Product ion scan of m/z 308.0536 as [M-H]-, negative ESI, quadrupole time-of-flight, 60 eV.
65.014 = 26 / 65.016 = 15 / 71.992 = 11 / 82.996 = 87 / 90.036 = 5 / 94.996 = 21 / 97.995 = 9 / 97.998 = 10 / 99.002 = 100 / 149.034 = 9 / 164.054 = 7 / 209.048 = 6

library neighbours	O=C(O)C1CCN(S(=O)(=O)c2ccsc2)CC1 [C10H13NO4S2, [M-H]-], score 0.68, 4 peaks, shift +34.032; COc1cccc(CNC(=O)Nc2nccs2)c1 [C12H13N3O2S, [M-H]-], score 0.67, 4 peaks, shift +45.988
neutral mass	309.0606
candidate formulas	C13H15N3O2S2 (+1.0 ppm), C21H11NS (-1.1 ppm), C9H11F3N5O2P (+2.0 ppm); 66 CHNOPSFCl formulas within 10 ppm
formula	C13H15N3O2S2
fragments	164.054 C9H10NS-, 99.002 C3H3N2S-, 97.995 C3H2N2S-, 94.996 C5H3S-, 82.996 C4H3S-
smiles	O=C(NC(C(=O)Nc1nccs1)C(C)C)c1cccs1
